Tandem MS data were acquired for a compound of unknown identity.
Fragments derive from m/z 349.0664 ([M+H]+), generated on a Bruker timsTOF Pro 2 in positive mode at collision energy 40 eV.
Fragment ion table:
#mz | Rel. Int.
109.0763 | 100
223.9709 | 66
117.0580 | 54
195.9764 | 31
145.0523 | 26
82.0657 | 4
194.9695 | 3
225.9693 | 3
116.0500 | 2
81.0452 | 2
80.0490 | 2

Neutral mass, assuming [M+H]+: 349.0664 - 1.0073 = 348.0591 Da.
Allowing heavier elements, C15H17BrN4O fits at +1.6 ppm (RDBE 9).
Going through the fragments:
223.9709 C9H7BrNO+, loss of C6H11N3
195.9764 C8H7BrN+, loss of C7H11N3O
194.9695 C8H6BrN+, loss of C7H12N3O
117.0580 C8H7N+, loss of C7H11BrN3O
109.0763 C6H9N2+, loss of C9H9BrN2O
Solution: 5-bromo-2-cyclopropyl-N-[2-(1-methyl-1H-pyrazol-4-yl)ethyl]pyridine-3-carboxamide (C15H17BrN4O), SMILES Cn1cc(CCNC(=O)c2cc(Br)cnc2C2CC2)cn1.
